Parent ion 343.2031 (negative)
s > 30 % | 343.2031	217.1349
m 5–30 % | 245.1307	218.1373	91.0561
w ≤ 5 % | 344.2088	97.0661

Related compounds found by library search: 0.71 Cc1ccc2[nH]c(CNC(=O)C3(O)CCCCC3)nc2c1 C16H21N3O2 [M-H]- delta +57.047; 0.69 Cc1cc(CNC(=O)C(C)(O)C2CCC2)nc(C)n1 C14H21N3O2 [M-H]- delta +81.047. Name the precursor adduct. [M-H]-. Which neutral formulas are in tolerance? C20H28N2O3 (+1.1 ppm), C18H25FN6 (-6.1 ppm), C15H26F2N6O (-9.4 ppm); 26 CHNOPSFCl formulas within 10 ppm. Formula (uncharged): C20H28N2O3. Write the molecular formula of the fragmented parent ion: C20H27N2O3-. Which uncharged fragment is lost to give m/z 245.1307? C6H10O. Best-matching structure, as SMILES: Cc1ccccc1C(=O)NC1CCN(C(=O)C2(O)CCCCC2)CC1. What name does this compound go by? N-[1-(1-hydroxycyclohexanecarbonyl)piperidin-4-yl]-2-methylbenzamide. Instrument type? Bruker timsTOF Pro 2. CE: stepped 20/40/60 eV. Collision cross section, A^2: 185.8.
